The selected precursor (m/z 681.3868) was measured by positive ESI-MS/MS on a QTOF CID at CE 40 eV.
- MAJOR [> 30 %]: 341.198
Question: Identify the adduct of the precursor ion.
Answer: [2M+H]+
Question: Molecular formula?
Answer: C19H24N4O2
